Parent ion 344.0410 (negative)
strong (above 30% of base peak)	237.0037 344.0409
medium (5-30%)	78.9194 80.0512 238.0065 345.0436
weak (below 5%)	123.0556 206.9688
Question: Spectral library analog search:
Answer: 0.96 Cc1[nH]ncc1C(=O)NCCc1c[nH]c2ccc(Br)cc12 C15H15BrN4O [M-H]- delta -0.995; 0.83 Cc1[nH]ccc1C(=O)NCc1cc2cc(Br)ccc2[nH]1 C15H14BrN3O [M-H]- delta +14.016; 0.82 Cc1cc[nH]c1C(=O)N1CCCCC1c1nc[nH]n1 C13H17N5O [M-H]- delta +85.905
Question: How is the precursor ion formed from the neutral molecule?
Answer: [M-H]-
Question: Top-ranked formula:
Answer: C16H16BrN3O
Question: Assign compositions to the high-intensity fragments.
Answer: 237.0037 C10H10BrN2-; 80.0512 C5H6N-; 78.9194 Br-
Question: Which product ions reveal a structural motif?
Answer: 78.9194 = bromide
Question: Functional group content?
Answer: amide; benzene ring; indole; aryl bromide
Question: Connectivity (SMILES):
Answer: c1cc(Br)cc2c(CCNC(=O)c3cc[nH]c3C)c[nH]c12
Question: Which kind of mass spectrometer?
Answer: Bruker timsTOF Pro 2
Question: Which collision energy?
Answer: stepped 20/40/60 eV
Question: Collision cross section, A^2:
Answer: 172.4
